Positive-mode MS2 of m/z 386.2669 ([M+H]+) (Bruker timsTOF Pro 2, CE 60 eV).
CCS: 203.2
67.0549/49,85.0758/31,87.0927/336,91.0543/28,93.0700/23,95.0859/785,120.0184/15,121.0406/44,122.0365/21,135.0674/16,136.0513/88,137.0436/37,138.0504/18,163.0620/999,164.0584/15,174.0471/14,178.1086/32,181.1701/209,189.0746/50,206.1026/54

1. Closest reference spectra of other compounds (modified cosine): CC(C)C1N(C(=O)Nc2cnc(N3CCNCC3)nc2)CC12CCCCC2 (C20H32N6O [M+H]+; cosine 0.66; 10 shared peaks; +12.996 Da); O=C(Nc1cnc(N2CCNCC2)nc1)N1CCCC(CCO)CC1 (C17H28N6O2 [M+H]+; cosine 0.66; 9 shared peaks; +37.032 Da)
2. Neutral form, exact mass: 385.2590
3. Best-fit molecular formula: C20H31N7O
4. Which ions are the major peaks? 163.0620 C7H7N4O+, 95.0859 C7H11+, 87.0927 C4H11N2+
5. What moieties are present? secondary amine, tertiary amine, urea, piperazine, pyrimidine
6. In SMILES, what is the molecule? O=C(Nc1cnc(N2CCNCC2)nc1)N1CCN(C2CC3CCC2C3)CC1
